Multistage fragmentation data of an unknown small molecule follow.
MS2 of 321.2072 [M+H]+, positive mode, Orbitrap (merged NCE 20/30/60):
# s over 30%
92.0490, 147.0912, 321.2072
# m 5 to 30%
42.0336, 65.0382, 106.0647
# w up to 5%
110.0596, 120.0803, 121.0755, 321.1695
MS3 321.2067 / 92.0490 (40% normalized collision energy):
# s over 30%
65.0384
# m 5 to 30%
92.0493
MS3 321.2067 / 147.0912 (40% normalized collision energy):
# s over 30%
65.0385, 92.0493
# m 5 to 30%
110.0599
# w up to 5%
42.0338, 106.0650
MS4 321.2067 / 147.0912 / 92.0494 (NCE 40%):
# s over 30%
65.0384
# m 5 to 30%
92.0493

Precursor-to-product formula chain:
C20H25N4+, minus C14H19N3 gives C6H6N+
C20H25N4+, minus C11H14N2 gives C9H11N2+, minus C3H5N gives C6H6N+
Molecular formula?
C20H24N4
Please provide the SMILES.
CC(C)(C)c1nc2ccccc2n1C1CN(Cc2cccnc2)C1
